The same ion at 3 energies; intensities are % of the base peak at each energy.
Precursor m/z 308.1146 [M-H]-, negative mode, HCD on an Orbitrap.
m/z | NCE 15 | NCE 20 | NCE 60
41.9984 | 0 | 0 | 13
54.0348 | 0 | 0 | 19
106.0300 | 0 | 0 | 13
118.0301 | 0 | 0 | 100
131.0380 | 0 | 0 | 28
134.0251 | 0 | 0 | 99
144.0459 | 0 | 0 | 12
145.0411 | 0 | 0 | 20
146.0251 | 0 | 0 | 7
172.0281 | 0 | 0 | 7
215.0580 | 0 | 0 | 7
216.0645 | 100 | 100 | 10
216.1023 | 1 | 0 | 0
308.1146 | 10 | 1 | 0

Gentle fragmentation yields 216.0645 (C10H8N4O2-) as the main ion, while stronger fragmentation makes 118.0301 (C7H4NO-) the main ion.
fragments: 216.0645 C10H8N4O2-; 134.0251 C7H4NO2-; 131.0380 C8H5NO-; 118.0301 C7H4NO-; 106.0300 C6H4NO-; 41.9984 CNO-
formula: C16H15N5O2
smiles: Cn1nncc1C(=O)Nc1ccc(OCc2ccncc2)cc1
